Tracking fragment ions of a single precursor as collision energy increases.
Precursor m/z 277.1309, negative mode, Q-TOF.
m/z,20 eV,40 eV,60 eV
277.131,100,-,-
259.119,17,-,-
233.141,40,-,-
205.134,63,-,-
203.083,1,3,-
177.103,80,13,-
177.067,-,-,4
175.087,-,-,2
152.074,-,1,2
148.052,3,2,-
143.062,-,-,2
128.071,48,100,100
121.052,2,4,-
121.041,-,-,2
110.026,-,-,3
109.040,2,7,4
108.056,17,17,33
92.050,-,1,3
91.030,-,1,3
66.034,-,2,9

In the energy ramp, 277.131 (C13H17N4O3-) starts as the base peak and 128.071 (C6H10NO2-) ends as it.
Q: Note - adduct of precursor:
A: [M-H]-
Q: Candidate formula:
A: C13H18N4O3
Q: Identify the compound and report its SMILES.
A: O=C(O)C1CCCCN1C(=O)Cn1cc(C2CC2)nn1
